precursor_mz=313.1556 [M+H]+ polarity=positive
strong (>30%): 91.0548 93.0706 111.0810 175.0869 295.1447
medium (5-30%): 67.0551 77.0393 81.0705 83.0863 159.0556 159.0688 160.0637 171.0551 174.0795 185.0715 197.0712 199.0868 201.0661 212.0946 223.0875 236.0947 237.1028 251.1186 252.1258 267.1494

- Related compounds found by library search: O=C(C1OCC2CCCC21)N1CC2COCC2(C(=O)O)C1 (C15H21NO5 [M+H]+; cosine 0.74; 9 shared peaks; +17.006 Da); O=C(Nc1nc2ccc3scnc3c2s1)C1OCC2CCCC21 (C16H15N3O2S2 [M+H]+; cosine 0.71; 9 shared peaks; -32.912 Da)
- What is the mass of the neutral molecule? 312.1474
- What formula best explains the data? C18H20N2O3
- Neutral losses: H2O (water) to 295.1447
- Substructure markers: 77.0393 = phenyl
- Any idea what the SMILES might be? COc1ccc(NC(=O)C2(C)CC3CCC2O3)c2ncccc12
- Give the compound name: N-(5-methoxyquinolin-8-yl)-2-methyl-7-oxabicyclo[2.2.1]heptane-2-carboxamide
- Instrument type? Bruker timsTOF Pro 2
- Collision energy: 40 eV
- CCS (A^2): 175.4
